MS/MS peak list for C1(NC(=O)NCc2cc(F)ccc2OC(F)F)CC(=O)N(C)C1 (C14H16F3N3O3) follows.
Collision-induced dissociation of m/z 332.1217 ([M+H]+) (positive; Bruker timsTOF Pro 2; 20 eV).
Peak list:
98.060:100[C5H8NO+] 115.087:31[C5H11N2O+] 152.051:21 332.122:18[C14H17F3N3O3+] 172.057:13[C8H8F2NO+] 125.040:12[C7H6FO+] 175.037:12[C8H6F3O+] 192.063:9[C8H9F3NO+] 141.066:7 235.070:4[C9H10F3N2O2+] 215.064:2
